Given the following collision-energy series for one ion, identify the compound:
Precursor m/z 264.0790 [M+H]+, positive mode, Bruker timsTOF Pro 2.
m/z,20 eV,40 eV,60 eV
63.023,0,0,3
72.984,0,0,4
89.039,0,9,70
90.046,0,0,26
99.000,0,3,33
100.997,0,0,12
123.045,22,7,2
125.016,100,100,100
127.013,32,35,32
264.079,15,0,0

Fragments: 125.016 C7H6Cl+; 123.045 C7H7O2+; 90.046 C7H6+; 89.039 C7H5+
Formula: C14H14ClNO2
Smiles: c1cc(C(=O)NCc2ccc(Cl)cc2)c(CC)o1
